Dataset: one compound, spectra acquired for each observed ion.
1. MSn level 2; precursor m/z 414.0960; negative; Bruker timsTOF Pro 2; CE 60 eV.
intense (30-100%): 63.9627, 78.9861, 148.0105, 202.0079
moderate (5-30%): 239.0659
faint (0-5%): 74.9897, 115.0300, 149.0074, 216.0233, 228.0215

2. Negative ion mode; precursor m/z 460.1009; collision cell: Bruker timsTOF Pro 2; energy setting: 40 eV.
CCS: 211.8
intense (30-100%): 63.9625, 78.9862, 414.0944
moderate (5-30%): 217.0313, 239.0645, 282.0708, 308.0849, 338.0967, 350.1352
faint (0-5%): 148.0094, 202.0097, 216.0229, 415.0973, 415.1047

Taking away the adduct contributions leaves 415.1033 from 414.0960 as [M-H]-; 415.1027 from 460.1009 as [M+HCOO]-.
- Identify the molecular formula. C20H21N3O3S2
- Which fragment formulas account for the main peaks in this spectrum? from the [M+HCOO]- precursor, 414.0944 C20H20N3O3S2-; 282.0708 C15H12N3OS-; 239.0645 C14H11N2S-; 78.9862 CH3O2S-; 63.9625 O2S-
- Which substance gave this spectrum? 1-benzyl-N-(3-methyl-1,1-dioxo-1lambda6-thiolan-3-yl)-3-(thiophen-2-yl)-1H-pyrazole-4-carboxamide
- SMILES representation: CC1(NC(=O)c2cn(Cc3ccccc3)nc2-c2cccs2)CCS(=O)(=O)C1
